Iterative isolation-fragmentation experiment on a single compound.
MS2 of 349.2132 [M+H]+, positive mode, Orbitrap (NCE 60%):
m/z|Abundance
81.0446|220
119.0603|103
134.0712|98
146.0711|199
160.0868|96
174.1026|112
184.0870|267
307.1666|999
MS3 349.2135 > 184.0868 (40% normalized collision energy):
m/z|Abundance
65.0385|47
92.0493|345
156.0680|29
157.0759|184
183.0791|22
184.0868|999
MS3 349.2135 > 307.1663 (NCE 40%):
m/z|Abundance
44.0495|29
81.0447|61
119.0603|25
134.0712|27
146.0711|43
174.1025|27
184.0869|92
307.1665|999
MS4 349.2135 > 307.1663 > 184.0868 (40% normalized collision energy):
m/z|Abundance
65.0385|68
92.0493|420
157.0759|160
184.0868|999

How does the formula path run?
C20H25N6+ -(C9H15N3)-> C11H10N3+
C20H25N6+ -(C3H6)-> C17H19N6+ -(C6H9N3)-> C11H10N3+
What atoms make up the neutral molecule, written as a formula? C20H24N6. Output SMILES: CC(C)n1c(N2CC3CN(c4ccncn4)CC3C2)nc2ccccc21.
